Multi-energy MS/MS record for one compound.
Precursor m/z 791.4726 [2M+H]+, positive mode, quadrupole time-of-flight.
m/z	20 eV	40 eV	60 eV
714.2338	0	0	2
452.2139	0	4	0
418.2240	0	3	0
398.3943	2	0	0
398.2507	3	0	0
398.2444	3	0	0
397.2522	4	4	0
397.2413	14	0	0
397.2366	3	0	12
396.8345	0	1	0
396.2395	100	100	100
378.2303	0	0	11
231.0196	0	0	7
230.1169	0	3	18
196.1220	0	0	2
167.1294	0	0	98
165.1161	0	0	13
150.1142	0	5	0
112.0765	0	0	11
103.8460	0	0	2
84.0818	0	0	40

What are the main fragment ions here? 396.2395 C22H30N5O2+; 378.2303 C22H28N5O+; 230.1169 C14H16NO2+; 167.1294 C8H15N4+; 112.0765 C6H10NO+; 84.0818 C5H10N+
Deduce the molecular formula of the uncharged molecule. C22H29N5O2
Any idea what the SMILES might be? C1(C(=O)N2CCCCC2c2n[nH]c(C)n2)CCCN(C(=O)Cc2ccccc2)C1
